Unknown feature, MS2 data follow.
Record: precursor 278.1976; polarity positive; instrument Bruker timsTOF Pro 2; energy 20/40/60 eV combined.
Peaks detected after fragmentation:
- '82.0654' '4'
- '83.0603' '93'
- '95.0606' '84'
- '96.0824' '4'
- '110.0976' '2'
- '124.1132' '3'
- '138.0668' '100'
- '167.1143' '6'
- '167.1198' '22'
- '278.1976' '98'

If [M+H]+ is correct, the neutral compound is 278.1976 - 1.0073 = 277.1903 Da.
Formula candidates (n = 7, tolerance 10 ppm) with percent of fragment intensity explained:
C14H23N5O +0.2 ppm, 98%
C11H24FN5O2 -3.9 ppm, 40%
C12H28N3O2P -5.7 ppm, 40%
C14H28FNOS +10.0 ppm, 6%
Top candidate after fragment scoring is C14H23N5O at +0.2 ppm with RDBE 6.
Explained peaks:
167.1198 C9H15N2O+, loss of C5H9N3
138.0668 C6H8N3O+, loss of C8H16N2
124.1132 C8H14N+, loss of C6H10N4O
96.0824 C6H10N+, loss of C8H14N4O
95.0606 C5H7N2+, loss of C9H17N3O
83.0603 C4H7N2+, loss of C10H17N3O
82.0654 C5H8N+, loss of C9H16N4O
Structural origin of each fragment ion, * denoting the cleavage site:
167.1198 *C(=O)N1CCC2(CCN(C)C2)C1
138.0668 *C(=O)NCc1cncn1C
124.1132 *CCC1(C*)CCN(C)C1
95.0606 *Cc1cncn1C
It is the C14H23N5O compound drawn as CN1CCC2(CCN(C(=O)NCc3cncn3C)C2)C1.
